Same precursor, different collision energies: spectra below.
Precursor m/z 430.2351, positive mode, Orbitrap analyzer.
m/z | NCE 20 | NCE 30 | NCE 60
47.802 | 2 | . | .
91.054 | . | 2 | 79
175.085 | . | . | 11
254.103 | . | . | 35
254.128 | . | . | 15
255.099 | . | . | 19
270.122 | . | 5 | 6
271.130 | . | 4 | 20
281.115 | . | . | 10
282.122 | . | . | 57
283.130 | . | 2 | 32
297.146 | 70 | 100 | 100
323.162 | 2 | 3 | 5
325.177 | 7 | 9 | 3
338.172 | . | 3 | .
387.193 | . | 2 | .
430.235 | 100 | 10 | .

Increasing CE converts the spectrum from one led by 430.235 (C24H28N7O+) to one led by 297.146 (C15H17N6O+).
State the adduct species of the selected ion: [M+H]+. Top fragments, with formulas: 297.146 C15H17N6O+, 283.130 C14H15N6O+, 282.122 C14H14N6O+, 281.115 C14H13N6O+, 271.130 C13H15N6O+, 255.099 C12H11N6O+, 254.103 C13H12N5O+, 175.085 C8H9N5+. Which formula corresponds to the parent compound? C24H27N7O. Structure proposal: COc1ccc(Nc2nc(N3CCN(Cc4ccccc4)CC3)nc3c2cnn3C)cc1.
